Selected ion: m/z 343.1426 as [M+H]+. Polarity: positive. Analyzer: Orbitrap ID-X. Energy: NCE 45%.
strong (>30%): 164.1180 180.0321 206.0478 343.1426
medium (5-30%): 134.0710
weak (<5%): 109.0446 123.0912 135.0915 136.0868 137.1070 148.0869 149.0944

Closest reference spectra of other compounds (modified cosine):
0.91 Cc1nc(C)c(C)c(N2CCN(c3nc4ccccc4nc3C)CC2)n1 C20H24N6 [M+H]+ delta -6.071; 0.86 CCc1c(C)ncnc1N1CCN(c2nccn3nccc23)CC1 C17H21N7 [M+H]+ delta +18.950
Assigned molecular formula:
C17H19ClN6
Which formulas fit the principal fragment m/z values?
206.0478 C10H9ClN3+, 180.0321 C8H7ClN3+, 164.1180 C9H14N3+, 149.0944 C8H11N3+, 134.0710 C7H8N3+
What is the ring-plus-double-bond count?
11
Tentative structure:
CCc1c(C)ncnc1N1CCN(c2ncc(C#N)cc2Cl)CC1
